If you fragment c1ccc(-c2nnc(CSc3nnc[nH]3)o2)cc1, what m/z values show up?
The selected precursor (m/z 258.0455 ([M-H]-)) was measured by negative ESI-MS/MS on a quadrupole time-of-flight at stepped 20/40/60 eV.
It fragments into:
DOMINANT (above 30% of base peak): 138.001	98.989 | INTERMEDIATE (5-30%): 258.045 [C11H8N5OS-]	110.990	99.997 [C2H2N3S-]	82.983	81.975	70.983
CCS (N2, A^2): 156.1
